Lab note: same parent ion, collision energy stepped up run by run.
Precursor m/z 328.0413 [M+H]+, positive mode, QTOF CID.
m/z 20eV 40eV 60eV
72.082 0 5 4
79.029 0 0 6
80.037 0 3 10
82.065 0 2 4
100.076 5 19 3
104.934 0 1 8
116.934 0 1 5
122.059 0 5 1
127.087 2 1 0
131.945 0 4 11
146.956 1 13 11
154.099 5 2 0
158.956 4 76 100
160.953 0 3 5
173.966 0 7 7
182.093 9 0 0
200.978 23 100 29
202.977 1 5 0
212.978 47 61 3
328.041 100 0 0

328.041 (C11H15BrN5O2+) is most intense at low collision energy but is overtaken by 158.956 (C4H4BrN2+) at high collision energy.
{"fragments": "212.978 C6H6BrN4+, 200.978 C5H6BrN4+, 158.956 C4H4BrN2+, 146.956 C3H4BrN2+, 100.076 C5H10NO+, 80.037 C4H4N2+", "formula": "C11H14BrN5O2", "smiles": "CC1CNCC(c2nc(Cn3cc(Br)cn3)no2)O1"}
